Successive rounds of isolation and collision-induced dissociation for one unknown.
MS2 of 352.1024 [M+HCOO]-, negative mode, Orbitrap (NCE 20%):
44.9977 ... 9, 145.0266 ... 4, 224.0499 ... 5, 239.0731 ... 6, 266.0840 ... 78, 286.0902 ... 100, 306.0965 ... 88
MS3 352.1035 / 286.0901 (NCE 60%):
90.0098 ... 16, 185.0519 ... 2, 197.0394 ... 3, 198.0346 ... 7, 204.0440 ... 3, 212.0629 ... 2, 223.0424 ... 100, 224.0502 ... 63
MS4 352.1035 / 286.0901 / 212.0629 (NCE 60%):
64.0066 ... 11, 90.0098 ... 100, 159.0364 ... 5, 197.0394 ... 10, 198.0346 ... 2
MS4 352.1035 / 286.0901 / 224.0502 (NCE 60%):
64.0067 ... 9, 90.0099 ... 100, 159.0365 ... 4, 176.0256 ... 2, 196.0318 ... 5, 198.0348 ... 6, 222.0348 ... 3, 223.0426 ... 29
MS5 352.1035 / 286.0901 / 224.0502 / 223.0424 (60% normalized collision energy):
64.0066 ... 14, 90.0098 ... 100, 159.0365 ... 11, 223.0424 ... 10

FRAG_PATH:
C15H13F3N5O2-, minus CH3FO2 gives C14H10F2N5-
- Write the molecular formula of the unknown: C14H12F3N5
- Known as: 1-methyl-N-[2-(2,3,4-trifluorophenyl)ethyl]-1H-pyrazolo[3,4-d]pyrimidin-4-amine
- Give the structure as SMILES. Cn1ncc2c(NCCc3ccc(F)c(F)c3F)ncnc21
